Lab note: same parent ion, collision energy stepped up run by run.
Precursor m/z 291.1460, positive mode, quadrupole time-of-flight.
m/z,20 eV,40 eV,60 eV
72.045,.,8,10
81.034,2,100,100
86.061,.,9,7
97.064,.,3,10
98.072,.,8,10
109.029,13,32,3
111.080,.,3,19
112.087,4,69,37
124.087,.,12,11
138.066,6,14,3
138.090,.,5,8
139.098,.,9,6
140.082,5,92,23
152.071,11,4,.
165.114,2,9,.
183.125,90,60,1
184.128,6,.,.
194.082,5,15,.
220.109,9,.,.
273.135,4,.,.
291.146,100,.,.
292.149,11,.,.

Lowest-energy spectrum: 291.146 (C14H19N4O3+) on top. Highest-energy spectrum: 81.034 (C5H5O+) on top.
Question: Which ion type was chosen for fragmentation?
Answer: [M+H]+
Question: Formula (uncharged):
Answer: C14H18N4O3
Question: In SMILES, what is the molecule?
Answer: CCc1n[nH]c(C2CN(C(=O)Cc3ccoc3)CCO2)n1
